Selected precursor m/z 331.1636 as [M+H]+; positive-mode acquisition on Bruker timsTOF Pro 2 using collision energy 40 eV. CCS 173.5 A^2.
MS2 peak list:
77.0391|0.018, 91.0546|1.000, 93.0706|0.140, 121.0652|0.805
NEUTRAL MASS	330.1555
PRECURSOR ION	C16H22F3N2O2+
DIAGNOSTIC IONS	91.0546 = benzyl/tropylium
FORMULA	C16H21F3N2O2
RDBE	6
SMILES	COc1ccccc1CNC1CCC(C(F)(F)F)N(C(C)=O)C1
